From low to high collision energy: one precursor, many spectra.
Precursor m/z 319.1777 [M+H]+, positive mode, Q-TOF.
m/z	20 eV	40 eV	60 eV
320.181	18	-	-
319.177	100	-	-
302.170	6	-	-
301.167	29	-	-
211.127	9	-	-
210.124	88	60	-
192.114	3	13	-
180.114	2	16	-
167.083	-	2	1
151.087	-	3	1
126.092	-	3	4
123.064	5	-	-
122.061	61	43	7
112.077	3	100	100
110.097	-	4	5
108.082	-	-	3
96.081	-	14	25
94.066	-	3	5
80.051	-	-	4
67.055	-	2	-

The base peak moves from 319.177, C16H23N4O3+, at the lowest energy to 112.077, C6H10NO+, at the highest.
What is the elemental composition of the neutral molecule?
C16H22N4O3
In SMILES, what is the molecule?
Cc1noc(CC2(O)CCCN(Cc3ncc(C4CC4)o3)C2)n1
Any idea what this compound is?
1-[(5-cyclopropyl-1,3-oxazol-2-yl)methyl]-3-[(3-methyl-1,2,4-oxadiazol-5-yl)methyl]piperidin-3-ol
